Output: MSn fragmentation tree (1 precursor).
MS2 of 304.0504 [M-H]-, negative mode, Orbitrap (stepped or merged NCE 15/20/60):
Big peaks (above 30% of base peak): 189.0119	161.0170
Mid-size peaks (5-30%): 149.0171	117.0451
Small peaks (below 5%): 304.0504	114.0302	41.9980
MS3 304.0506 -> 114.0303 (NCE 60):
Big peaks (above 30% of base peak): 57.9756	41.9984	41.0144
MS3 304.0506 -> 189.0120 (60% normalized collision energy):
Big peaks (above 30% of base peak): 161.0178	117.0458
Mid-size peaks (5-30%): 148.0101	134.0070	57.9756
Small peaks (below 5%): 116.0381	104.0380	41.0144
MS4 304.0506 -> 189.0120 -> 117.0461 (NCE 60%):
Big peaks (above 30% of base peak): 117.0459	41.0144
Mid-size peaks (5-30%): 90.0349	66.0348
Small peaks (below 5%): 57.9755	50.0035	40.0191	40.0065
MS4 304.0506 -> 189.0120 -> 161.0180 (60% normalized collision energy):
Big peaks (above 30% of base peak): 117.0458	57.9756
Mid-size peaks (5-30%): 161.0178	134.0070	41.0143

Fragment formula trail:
C12H10N5O3S- -(C9H6N2OS)-> C3H4N3O2-
C12H10N5O3S- -(C3H5N3O2)-> C9H5N2OS- -(C2OS)-> C7H5N2-
C12H10N5O3S- -(C3H5N3O2)-> C9H5N2OS- -(CO)-> C8H5N2S-
Q: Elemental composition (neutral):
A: C12H11N5O3S
Q: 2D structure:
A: COc1nonc1NC(=O)CSc1nc2ccccc2[nH]1
